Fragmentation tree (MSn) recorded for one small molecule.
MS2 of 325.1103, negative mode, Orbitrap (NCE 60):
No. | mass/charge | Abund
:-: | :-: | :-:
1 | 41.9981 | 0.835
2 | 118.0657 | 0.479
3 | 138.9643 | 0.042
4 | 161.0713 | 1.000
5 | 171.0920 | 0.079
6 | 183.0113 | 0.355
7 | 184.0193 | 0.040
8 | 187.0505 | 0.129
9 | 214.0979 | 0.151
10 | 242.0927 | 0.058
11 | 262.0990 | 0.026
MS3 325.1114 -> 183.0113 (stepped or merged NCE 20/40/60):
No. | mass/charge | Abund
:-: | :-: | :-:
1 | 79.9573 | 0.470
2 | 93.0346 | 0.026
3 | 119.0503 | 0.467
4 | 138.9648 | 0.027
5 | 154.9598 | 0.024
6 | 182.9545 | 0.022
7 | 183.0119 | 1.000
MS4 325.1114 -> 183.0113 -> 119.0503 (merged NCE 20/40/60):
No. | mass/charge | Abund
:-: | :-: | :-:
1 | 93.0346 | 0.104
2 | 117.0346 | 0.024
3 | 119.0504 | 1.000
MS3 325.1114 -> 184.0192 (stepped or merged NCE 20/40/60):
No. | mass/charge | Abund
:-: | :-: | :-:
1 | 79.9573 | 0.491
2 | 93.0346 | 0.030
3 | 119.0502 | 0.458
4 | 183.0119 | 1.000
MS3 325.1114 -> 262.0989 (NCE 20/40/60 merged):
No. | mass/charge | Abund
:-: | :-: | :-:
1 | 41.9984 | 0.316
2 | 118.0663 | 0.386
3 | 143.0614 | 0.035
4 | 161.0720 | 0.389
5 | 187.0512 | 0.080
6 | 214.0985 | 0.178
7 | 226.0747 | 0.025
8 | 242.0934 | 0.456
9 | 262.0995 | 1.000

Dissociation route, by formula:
C14H15F2N4O3- -(CH2FNO)-> C13H13FN3O2-
Question: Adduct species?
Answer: [M-H]-
Question: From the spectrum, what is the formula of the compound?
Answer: C14H16F2N4O3
Question: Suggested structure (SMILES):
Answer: NC(CC(F)F)C(=O)Nc1ccc(C2CC(=O)NC(=O)N2)cc1
